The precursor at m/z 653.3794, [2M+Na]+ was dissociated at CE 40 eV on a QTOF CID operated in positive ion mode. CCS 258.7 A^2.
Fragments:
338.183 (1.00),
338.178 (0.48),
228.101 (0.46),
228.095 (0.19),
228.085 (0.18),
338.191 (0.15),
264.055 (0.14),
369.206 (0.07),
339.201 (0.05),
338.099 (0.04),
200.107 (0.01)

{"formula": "C18H25N3O2", "fragments": "338.183 C18H25N3NaO2+", "smiles": "c1(C)c(C)c(C)nn1C(C)CC(=O)Nc1ccc(OCC)cc1"}
